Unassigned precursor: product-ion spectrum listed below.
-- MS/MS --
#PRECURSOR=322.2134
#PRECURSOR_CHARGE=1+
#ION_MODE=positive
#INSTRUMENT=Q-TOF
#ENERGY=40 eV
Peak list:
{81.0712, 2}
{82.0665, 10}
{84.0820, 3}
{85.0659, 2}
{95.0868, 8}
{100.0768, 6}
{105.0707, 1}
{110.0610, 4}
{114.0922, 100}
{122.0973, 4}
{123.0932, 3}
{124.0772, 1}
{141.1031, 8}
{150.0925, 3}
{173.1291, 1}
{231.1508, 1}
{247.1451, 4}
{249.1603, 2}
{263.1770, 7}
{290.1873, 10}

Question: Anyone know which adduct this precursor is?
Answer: [M+H]+
Question: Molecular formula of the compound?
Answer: C17H27N3O3
Question: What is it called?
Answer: 1-[2-(1-cyanocyclohexyl)acetyl]-2-(methoxymethyl)-N-methylpyrrolidine-2-carboxamide
Question: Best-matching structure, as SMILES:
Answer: CNC(=O)C1(COC)CCCN1C(=O)CC1(C#N)CCCCC1
